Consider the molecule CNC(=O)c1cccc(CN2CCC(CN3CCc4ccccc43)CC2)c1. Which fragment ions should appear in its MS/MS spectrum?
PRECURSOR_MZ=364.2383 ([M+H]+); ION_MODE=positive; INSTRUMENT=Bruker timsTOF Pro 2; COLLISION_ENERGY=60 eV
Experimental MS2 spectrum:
strong (>30%): 148.0760 119.0494 91.0544
medium (5-30%): 132.0809 120.0809
weak (<5%): 245.1651 133.0519 118.0647 117.0574 93.0700 79.0541 77.0389
Ion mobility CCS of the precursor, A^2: 183.3
